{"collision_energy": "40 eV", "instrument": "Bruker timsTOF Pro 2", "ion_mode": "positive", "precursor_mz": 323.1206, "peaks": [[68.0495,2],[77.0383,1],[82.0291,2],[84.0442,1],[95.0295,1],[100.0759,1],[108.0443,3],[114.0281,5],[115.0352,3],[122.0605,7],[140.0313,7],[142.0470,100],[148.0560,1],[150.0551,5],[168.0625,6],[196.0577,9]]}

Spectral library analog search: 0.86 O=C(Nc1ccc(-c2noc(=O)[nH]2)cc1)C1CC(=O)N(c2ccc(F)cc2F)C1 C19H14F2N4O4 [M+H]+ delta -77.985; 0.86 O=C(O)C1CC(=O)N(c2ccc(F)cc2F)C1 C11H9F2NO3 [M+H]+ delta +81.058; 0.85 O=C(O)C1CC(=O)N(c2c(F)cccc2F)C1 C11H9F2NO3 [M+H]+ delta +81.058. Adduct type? [M+H]+. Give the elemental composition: C16H16F2N2O3. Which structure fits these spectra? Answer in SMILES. O(C)CC(C#C)NC(=O)C1CC(=O)N(c2ccc(F)c(F)c2)C1.
